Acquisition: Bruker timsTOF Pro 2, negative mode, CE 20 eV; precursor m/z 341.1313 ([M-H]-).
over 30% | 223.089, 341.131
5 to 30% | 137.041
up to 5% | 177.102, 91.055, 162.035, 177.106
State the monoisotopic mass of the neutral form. 342.1380
What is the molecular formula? C19H19FN2O3
Note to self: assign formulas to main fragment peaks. 223.089 C11H12FN2O2-; 137.041 C8H6FO-
Rings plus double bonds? 11
Annotation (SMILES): c12cc(F)ccc1OC(C(=O)NCCNC(=O)Cc1ccccc1)C2
